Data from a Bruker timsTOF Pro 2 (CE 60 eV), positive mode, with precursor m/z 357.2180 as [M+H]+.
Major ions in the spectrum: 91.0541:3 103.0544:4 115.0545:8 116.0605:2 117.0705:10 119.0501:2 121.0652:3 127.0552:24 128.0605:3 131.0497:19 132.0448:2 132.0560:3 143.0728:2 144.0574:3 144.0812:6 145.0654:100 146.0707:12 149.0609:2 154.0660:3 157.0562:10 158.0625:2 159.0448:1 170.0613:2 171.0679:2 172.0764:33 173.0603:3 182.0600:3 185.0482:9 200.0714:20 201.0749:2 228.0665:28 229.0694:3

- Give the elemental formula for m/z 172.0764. C11H10NO+
- To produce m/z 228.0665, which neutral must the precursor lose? C8H19N
- Chemical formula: C21H28N2O3
- How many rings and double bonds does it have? 9
- Structural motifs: amide; phenol; benzene ring; pyridine
- Output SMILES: CCC(CC)CN(CC)C(=O)c1cc(-c2ccc(O)cc2)c(C)[nH]c1=O
